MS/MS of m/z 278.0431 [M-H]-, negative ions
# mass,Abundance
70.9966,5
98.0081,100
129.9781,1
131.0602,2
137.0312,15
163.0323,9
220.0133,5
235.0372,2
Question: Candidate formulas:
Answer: C14H8F3NO2 (-1.2 ppm), C12H13N3OS2 (+1.3 ppm), C9H11F2N3O3S (+5.2 ppm), C6H15F2N3O3S2 (-6.9 ppm); 46 CHNOPSFCl formulas within 10 ppm
Question: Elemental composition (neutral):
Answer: C12H13N3OS2
Question: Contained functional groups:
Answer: urea, benzene ring, thiazole
Question: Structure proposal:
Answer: Cc1csc(Sc2ccc(NC(N)=O)c(C)c2)n1
Question: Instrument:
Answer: Bruker timsTOF Pro 2
Question: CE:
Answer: 40 eV
Question: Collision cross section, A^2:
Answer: 167.2
